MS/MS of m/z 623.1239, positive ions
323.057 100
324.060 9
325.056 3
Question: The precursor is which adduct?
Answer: [2M+Na]+
Question: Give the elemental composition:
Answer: C13H14ClFN2O3
Question: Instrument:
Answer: Bruker timsTOF Pro 2
Question: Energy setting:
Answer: 40 eV
Question: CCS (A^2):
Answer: 233.7
